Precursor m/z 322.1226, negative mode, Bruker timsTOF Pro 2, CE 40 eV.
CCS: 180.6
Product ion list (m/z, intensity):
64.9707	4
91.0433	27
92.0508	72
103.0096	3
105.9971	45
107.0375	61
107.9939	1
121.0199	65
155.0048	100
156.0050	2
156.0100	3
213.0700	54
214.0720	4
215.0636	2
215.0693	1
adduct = [M-H]-
formula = C15H21N3O3S
smiles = Cc1noc(C)c1CNc1ccc(S(=O)(=O)NC(C)C)cc1
